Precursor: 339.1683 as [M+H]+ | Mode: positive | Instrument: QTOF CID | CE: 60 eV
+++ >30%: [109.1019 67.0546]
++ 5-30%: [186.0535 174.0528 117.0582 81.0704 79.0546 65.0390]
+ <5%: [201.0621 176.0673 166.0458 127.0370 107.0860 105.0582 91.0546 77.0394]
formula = C18H21F3N2O
smiles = CC1(C(=O)N2CCc3ncc(C(F)(F)F)cc3C2)CC2CCC1C2
name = 6-{2-methylbicyclo[2.2.1]heptane-2-carbonyl}-3-(trifluoromethyl)-5,6,7,8-tetrahydro-1,6-naphthyridine
